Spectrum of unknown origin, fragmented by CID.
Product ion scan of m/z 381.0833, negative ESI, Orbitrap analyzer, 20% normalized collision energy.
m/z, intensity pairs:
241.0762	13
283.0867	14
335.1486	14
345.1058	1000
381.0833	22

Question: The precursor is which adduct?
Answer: [M+Cl]-
Question: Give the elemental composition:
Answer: C13H22N4O3S2
Question: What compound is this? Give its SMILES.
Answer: CSCC(C)(O)CNc1ccc(S(=O)(=O)NCC2CC2)nn1
